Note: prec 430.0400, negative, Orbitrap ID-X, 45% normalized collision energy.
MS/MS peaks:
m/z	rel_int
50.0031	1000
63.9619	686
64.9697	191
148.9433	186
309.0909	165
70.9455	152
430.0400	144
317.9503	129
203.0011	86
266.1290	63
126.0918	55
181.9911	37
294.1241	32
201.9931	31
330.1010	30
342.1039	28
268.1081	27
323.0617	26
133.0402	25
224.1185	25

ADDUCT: [M-H]-
NEUTRAL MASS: 431.0473
FORMULA: C17H19Cl2N3O4S
PRECURSOR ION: C17H18Cl2N3O4S-
FRAGMENTS: 317.9503 C10H6Cl2N3O3S-, 203.0011 C10H4ClN2O-, 126.0918 C7H12NO-, 64.9697 HO2S-, 63.9619 O2S-
GROUPS: alcohol; sulfonamide; benzene ring; aryl chloride
SMILES: O=c1c(Cl)c(Cl)cnn1-c1ccc(S(=O)(=O)NC2CCC(CO)CC2)cc1
